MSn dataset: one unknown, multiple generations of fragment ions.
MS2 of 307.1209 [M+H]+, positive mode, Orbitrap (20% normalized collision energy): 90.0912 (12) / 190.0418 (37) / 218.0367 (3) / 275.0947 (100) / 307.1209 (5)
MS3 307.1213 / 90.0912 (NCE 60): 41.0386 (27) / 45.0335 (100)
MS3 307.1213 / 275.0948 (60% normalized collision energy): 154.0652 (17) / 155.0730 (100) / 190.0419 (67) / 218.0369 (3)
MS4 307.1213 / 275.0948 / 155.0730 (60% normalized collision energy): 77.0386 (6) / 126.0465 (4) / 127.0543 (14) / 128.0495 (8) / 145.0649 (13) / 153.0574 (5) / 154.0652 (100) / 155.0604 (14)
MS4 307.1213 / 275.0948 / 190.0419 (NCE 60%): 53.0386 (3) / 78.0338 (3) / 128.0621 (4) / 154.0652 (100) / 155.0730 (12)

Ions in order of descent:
C16H20ClN2O2+, minus C12H8ClNO gives C4H12NO+
C16H20ClN2O2+, minus CH4O gives C15H16ClN2O+, minus C4H7ClNO gives C11H9N+
C16H20ClN2O2+, minus CH4O gives C15H16ClN2O+, minus C4H7NO gives C11H9ClN+
- Formula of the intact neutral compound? C16H19ClN2O2
- Structure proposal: c1(Cl)cccc(-n2cccc2CC(=O)NCCCOC)c1
